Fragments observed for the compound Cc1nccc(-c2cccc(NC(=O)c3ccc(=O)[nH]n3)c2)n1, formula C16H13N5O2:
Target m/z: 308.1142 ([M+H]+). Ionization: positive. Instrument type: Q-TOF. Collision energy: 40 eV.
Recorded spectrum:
212.0825 (999, C12H10N3O+), 186.1031 (188, C11H12N3+), 169.0765 (25, C11H9N2+), 144.0450 (150), 123.0196 (79, C5H3N2O2+), 116.0497 (26), 97.0398 (34, C4H5N2O+), 95.0243 (52, C4H3N2O+)
